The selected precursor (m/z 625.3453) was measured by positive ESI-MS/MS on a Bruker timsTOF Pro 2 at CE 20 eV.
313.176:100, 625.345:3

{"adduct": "[2M+H]+", "formula": "C15H24N2O5", "precursor_ion": "C30H49N4O10+", "rdbe": "5", "groups": "carboxylic acid; amide; lactam; methoxy", "smiles": "COCCN(CC(=O)O)C(=O)C1CC(=O)N(C2CCCC2)C1"}
